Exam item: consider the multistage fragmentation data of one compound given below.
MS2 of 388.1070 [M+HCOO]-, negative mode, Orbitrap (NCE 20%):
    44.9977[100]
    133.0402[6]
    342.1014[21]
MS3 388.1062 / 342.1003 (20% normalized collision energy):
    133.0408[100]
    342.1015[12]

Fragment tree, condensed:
C19H19ClN3O4-, minus CH2O2 gives C18H17ClN3O2-
Formula: C18H18ClN3O2
Smiles: O=C(CCc1cccc(Cl)c1)NCCn1cc(-c2ccoc2)cn1
